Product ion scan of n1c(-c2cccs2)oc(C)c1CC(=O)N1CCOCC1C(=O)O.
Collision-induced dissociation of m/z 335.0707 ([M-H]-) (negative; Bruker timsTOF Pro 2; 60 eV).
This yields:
- 130.051 | 100;
- 82.996 | 24;
- 95.014 | 7;
- 134.007 | 2;
- 93.022 | 2
Collision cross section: 254.3
